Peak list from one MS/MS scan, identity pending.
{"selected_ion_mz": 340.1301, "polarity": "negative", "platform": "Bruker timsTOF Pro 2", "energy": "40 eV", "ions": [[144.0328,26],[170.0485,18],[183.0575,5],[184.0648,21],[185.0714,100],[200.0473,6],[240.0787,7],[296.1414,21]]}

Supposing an [M-H]- ion, M works out to 340.1301 + 1.0073 = 341.1374 Da.
Considering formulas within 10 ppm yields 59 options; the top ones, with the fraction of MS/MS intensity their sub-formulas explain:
C18H19N3O4 -0.5 ppm, 100%
C12H20N7O3P +2.5 ppm, 100%
C11H19N9O2S -2.5 ppm, 100%
Candidate C18H19N3O4 preferred (-0.5 ppm, RDBE 11); candidates such as C12H20N7O3P achieve the same coverage only with more heteroatom kinds.
How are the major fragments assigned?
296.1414 C17H18N3O2-, loss of carbon dioxide (CO2)
240.0787 C13H10N3O2-, loss of C5H8O2
200.0473 C10H6N3O2-, loss of C8H12O2
185.0714 C11H9N2O-, loss of C7H9NO3
184.0648 C11H8N2O-, loss of C7H10NO3
170.0485 C10H6N2O-, loss of C8H12NO3
144.0328 C8H4N2O-, loss of C10H14NO3
Fragment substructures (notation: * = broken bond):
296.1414 *C1CCCN(C(=O)c2ccc(-c3nc(C4CC4)no3)cc2)C1
185.0714 *c1ccc(-c2nc(C3CC3)no2)cc1
184.0648 *c1ccc(-c2nc(C3CC3)no2)cc1
144.0328 *c1ccc(-c2nc(*)no2)cc1
What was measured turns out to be O=C(O)C1CCCN(C(=O)c2ccc(-c3nc(C4CC4)no3)cc2)C1, i.e. C18H19N3O4.
